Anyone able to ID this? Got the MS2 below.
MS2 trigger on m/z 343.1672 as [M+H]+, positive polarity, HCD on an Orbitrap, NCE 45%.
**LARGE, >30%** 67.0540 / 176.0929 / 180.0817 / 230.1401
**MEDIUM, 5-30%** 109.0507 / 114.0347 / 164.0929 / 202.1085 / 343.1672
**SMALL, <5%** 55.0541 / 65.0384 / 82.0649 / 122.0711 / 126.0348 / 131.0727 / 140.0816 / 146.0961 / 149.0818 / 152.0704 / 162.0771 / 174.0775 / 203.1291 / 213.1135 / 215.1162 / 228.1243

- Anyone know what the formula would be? C17H19FN6O
- Proposed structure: N1(c2c(C)c(C)nc3ncnn23)CCC(COc2ccc(F)cn2)C1
- Common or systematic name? 2-[(1-{5,6-dimethyl-[1,2,4]triazolo[1,5-a]pyrimidin-7-yl}pyrrolidin-3-yl)methoxy]-5-fluoropyridine
